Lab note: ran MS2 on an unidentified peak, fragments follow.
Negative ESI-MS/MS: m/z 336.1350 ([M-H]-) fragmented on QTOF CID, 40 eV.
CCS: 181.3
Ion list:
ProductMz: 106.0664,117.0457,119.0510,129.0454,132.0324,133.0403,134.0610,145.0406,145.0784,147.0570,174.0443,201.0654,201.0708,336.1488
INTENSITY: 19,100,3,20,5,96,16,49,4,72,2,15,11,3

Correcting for [M-H]-, the parent compound comes out at 336.1350 + 1.0073 = 337.1423 Da.
Only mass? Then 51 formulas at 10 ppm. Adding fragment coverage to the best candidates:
C19H19N3O3 -1.1 ppm, 100%
C13H20N7O2P +2.0 ppm, 100%
C12H19N9OS -3.1 ppm, 100%
Fragment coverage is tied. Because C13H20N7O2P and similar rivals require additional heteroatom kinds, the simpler C19H19N3O3 is chosen (-1.1 ppm; RDBE 12).
Proposed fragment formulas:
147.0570 C8H7N2O-, loss of C11H11NO2
145.0406 C8H5N2O-, loss of C11H13NO2
134.0610 C8H8NO-, loss of C11H10N2O2
133.0403 C7H5N2O-, loss of C12H13NO2
129.0454 C8H5N2-, loss of C11H13NO3
117.0457 C7H5N2-, loss of C12H13NO3
106.0664 C7H8N-, loss of C12H10N2O3
All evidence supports C19H19N3O3 with the connectivity CC(Nc1ccc2c(c1)COC2)C(=O)N1CC(=O)Nc2ccccc21.
